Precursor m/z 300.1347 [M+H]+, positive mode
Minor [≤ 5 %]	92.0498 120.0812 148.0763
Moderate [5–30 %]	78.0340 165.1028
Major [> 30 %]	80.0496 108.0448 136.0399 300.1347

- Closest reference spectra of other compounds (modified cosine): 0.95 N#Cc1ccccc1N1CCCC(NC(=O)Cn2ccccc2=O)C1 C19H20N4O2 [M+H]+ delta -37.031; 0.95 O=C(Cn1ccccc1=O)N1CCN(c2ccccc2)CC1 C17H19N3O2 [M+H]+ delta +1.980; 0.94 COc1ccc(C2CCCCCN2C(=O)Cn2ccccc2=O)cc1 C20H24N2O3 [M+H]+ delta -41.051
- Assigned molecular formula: C16H17N3O3
- Detected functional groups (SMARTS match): amide; pyridine
- SMILES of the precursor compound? O=C(Cn1ccccc1=O)NC1CCOC1c1cccnc1
- Instrument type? Bruker timsTOF Pro 2
- CE: stepped 20/40/60 eV
- CCS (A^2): 160.9
